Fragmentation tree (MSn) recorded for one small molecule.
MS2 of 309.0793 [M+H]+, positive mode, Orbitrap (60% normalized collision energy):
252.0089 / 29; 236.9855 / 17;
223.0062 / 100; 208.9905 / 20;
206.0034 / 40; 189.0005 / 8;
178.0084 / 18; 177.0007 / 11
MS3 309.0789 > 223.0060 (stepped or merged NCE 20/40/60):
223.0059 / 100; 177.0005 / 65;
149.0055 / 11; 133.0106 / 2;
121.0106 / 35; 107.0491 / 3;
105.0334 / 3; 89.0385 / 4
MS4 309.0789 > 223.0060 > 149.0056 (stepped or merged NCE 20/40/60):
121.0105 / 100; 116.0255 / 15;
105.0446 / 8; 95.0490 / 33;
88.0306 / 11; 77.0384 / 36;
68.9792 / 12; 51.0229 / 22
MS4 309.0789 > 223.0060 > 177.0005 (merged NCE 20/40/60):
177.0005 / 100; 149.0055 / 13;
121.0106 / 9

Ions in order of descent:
C15H17O5S+ -(C5H10O)-> C10H7O4S+ -(CH2O2)-> C9H5O2S+
Elemental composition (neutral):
C15H16O5S
What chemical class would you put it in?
Organoheterocyclic compounds > Isothiochromenes
Inferred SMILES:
COc1ccc2cc(C(=O)OC(C)C)sc(=O)c2c1OC
